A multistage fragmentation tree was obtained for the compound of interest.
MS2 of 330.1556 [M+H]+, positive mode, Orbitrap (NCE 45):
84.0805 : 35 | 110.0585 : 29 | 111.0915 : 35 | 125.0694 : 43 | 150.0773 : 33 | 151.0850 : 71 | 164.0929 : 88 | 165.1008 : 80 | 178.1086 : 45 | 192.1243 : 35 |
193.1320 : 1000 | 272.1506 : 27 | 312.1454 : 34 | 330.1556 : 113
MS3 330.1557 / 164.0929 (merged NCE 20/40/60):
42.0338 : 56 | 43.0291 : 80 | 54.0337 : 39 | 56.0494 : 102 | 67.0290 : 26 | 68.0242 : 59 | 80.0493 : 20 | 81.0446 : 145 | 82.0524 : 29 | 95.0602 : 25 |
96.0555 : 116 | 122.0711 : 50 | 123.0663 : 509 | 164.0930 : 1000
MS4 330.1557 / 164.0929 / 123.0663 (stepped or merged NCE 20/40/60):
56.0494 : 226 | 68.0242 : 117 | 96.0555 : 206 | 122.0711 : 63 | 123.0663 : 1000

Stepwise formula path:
C16H20N5O3+, minus C9H10O3 gives C7H10N5+, minus C2H3N gives C5H7N4+
Q: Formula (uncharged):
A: C16H19N5O3
Q: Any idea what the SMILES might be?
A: Nc1nc(COc2ccc3c(c2)OCO3)nc(N2CCCCC2)n1
